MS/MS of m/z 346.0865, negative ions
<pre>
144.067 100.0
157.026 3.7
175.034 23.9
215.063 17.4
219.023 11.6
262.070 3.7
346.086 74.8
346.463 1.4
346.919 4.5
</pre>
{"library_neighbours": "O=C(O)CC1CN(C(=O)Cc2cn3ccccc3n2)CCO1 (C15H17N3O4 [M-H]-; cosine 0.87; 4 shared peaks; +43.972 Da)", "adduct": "[M-H]-", "neutral_mass": "347.0940", "formula": "C16H17N3O4S", "fragments": "219.023 C10H7N2O2S-, 175.034 C9H7N2S-, 144.067 C6H10NO3-", "smiles": "O=C(O)CC1CN(C(=O)Cc2csc(-c3cccnc3)n2)CCO1", "name": "2-(4-{2-[2-(pyridin-3-yl)-1,3-thiazol-4-yl]acetyl}morpholin-2-yl)acetic acid", "instrument": "Bruker timsTOF Pro 2", "collision_energy": "20 eV", "ccs": "191.2"}
